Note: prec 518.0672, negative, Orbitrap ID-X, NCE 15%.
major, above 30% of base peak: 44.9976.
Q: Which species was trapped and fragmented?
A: [M+HCOO]-
Q: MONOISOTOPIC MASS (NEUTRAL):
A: 473.0691
Q: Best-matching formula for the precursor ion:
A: C20H19F3N3O6S2-
Q: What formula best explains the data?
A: C19H18F3N3O4S2
Q: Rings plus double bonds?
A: 11
Q: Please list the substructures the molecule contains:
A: methoxy; aniline nitrogen; sulfonamide; benzene ring; piperazine; thiophene; trifluoromethyl
Q: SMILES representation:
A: COc1cccc(N2CCN(S(=O)(=O)c3cc(-c4cc(C(F)(F)F)on4)cs3)CC2)c1
Q: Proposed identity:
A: 1-(3-METHOXYPHENYL)-4-({4-[5-(TRIFLUOROMETHYL)-1,2-OXAZOL-3-YL]THIOPHEN-2-YL}SULFONYL)PIPERAZINE
